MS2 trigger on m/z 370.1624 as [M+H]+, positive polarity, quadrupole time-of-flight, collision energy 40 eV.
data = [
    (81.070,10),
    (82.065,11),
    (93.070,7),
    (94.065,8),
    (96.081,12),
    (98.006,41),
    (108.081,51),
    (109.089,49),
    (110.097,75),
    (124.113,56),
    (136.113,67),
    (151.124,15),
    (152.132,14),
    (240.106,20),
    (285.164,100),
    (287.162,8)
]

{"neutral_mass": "369.1545", "candidate_formulas": "C17H27N3O2S2 (+1.8 ppm), C19H28ClNO2S (+5.9 ppm), C21H23NO5 (-6.8 ppm); 70 CHNOPSFCl formulas within 10 ppm", "formula": "C17H27N3O2S2", "precursor_ion": "C17H28N3O2S2+", "fragments": "285.164 C14H25N2O2S+; 136.113 C9H14N+; 110.097 C7H12N+", "smiles": "O=S(=O)(CCCC=C)N1CCC2(CC1)CC2N(C)Cc1nccs1"}
